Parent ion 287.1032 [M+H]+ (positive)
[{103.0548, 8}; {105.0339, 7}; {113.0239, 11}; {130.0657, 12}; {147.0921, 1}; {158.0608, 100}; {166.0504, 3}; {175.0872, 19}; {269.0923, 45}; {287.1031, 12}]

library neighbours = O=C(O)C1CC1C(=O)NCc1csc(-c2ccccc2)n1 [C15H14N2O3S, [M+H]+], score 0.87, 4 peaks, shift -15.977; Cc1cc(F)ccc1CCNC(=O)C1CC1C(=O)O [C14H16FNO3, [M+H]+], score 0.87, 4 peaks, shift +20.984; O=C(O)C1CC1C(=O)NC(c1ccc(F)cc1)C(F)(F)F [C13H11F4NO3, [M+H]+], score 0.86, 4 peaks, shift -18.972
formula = C15H14N2O4
smiles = O=C(O)C1CC1C(=O)NCc1coc(-c2ccccc2)n1
instrument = Bruker timsTOF Pro 2
collision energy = 20 eV
ccs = 161.1
